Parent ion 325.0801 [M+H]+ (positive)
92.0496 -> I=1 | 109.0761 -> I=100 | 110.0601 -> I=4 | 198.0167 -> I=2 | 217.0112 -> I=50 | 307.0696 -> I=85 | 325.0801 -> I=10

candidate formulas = C17H15ClF2O2 (-0.1 ppm), C11H17ClN2O7 (+1.2 ppm), C15H11F3N2O3 (+2.0 ppm), C12H15ClF6O (+3.9 ppm); 44 CHNOPSFCl formulas within 5 ppm
formula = C15H11F3N2O3
fragments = 307.0696 C15H10F3N2O2+, 217.0112 C9H4F3O3+, 109.0761 C6H9N2+
neutral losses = H2O (water) to 307.0696
rdbe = 10
smiles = Cc1cccc(NC(=O)c2ccc(C(F)(F)F)cc2C(=O)O)n1
instrument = Orbitrap ID-X
collision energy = 30% (normalized)
